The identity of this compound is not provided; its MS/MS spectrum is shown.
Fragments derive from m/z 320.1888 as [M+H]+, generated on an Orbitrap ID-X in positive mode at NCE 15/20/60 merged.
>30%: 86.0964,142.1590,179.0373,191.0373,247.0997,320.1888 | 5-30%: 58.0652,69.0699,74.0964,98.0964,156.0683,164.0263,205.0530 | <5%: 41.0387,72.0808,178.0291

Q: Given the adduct [M+H]+, what is the neutral mass? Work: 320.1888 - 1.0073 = 319.1815 Da.
Only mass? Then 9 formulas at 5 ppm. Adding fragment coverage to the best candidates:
C18H26ClN3 0.0 ppm, 100%
C15H29NO4S -0.6 ppm, 96%
C13H23F2N5O2 -1.4 ppm, 99%
Result: C18H26ClN3 (0.0 ppm, RDBE 7). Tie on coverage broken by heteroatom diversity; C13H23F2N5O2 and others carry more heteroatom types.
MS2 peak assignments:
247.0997 C14H16ClN2+, loss of diethylamine (C4H11N)
205.0530 C11H10ClN2+, loss of C7H17N
191.0373 C10H8ClN2+, loss of C8H19N
179.0373 C9H8ClN2+, loss of C9H19N
142.1590 C9H20N+, loss of C9H7ClN2
98.0964 C6H12N+, loss of C12H15ClN2
86.0964 C5H12N+, loss of C13H15ClN2
74.0964 C4H12N+, loss of C14H15ClN2
69.0699 C5H9+, loss of C13H18ClN3
Matched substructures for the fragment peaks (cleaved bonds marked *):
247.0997 *CCCC(C)Nc1ccnc2cc(Cl)ccc12
205.0530 *C(C)Nc1ccnc2cc(Cl)ccc12
191.0373 *C(*)Nc1ccnc2cc(Cl)ccc12
179.0373 *Nc1ccnc2cc(Cl)ccc12
Q: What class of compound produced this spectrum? Organoheterocyclic compounds > Quinolines and derivatives > Aminoquinolines and derivatives
Best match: Chloroquine (C18H26ClN3), SMILES CCN(CC)CCCC(C)Nc1ccnc2cc(Cl)ccc12
